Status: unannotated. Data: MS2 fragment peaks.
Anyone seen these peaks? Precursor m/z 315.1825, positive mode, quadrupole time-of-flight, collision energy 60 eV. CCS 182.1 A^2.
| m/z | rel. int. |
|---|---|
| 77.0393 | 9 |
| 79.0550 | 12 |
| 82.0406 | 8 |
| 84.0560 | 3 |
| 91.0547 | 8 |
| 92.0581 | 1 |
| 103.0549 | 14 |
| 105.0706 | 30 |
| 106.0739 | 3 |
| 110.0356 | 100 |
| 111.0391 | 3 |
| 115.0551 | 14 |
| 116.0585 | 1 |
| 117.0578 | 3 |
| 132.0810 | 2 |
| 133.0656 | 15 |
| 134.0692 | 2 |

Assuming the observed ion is [M+H]+, M is 315.1825 - 1.0073 = 314.1752 Da.
My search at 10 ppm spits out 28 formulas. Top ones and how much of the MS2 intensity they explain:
C14H23FN4O3 -0.6 ppm, 91%
C10H22N10S +0.8 ppm, 44%
C17H22N4O2 +3.0 ppm, 95%
C14H26N4O2S -7.7 ppm, 89%
C10H19FN10O +7.9 ppm, 96%
Rather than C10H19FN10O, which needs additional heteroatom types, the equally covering C17H22N4O2 is selected (+3.0 ppm, RDBE 9).
Reading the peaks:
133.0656 C9H9O+, loss of C8H14N4O
115.0551 C9H7+, loss of C8H16N4O2
110.0356 C4H4N3O+, loss of C13H19NO
105.0706 C8H9+, loss of C9H14N4O2
103.0549 C8H7+, loss of C9H16N4O2
91.0547 C7H7+, loss of C10H16N4O2; benzyl/tropylium
82.0406 C3H4N3+, loss of C14H19NO2
79.0550 C6H7+, loss of C11H16N4O2
77.0393 C6H5+, loss of C11H18N4O2; phenyl
Matched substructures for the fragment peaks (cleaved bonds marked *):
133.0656 *C1c2ccccc2CC1O
115.0551 *C1Cc2ccccc2C1*
110.0356 *C(=O)Nc1cnn(*)c1
91.0547 *Cc1ccccc1*
Output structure CC(C)Cn1cc(NC(=O)NC2c3ccccc3CC2O)cn1, formula C17H22N4O2.
